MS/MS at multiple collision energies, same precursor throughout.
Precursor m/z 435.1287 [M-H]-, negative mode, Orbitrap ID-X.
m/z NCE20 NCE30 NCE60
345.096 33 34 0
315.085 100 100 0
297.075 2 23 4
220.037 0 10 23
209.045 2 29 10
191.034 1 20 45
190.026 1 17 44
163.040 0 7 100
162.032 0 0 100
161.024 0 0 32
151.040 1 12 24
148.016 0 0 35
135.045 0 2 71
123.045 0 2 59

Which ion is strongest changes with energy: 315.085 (C17H15O6-) at the low end, 162.032 (C9H6O3-) at the high end.
Proposed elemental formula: C21H24O10. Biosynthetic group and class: Shikimates and Phenylpropanoids > Flavonoids > Chalcones. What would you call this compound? Coatlin A. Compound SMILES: C(=O)(c1ccc(O)c(C2OC(CO)C(O)C(O)C2O)c1O)C(O)Cc1ccc(O)cc1. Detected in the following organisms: Pterocarpus marsupium, Crotalaria trichotoma.
